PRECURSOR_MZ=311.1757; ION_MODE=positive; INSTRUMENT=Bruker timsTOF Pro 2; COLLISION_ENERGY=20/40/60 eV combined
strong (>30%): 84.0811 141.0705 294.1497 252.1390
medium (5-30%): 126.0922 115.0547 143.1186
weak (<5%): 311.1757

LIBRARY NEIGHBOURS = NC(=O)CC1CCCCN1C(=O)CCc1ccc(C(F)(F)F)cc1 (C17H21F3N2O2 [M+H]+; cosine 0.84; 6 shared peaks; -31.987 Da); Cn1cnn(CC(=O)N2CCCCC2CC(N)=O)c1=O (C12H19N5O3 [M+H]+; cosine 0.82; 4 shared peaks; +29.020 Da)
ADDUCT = [M+H]+
FORMULA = C19H22N2O2
PRECURSOR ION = C19H23N2O2+
FRAGMENTS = 294.1497 C19H20NO2+, 252.1390 C17H18NO+, 143.1186 C7H15N2O+, 141.0705 C11H9+, 126.0922 C7H12NO+, 84.0811 C5H10N+
GROUPS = amide, benzene ring, piperidine
SMILES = NC(=O)CC1CCCCN1C(=O)Cc1cccc2ccccc12
